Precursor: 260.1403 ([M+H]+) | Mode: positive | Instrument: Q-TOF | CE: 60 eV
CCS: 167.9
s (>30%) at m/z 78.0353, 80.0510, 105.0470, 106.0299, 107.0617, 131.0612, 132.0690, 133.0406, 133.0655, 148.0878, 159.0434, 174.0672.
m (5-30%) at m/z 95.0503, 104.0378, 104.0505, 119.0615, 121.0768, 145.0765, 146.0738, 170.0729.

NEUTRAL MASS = 259.1321
CANDIDATE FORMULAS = C14H17N3O2 (+3.7 ppm), C8H19F2N3O4 (-5.2 ppm), C11H21ClF3N (+6.0 ppm), C9H18ClN7 (+7.0 ppm), C7H14FN9O (+9.6 ppm); 13 CHNOPSFCl formulas within 10 ppm
FORMULA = C14H17N3O2
FRAGMENTS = 174.0672 C9H8N3O+; 148.0878 C8H10N3+; 132.0690 C8H8N2+; 131.0612 C8H7N2+; 80.0510 C5H6N+
NAME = 1-hydroxy-N-(3-methyl-1H-indazol-6-yl)cyclopentane-1-carboxamide
SMILES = Cc1n[nH]c2cc(NC(=O)C3(O)CCCC3)ccc12
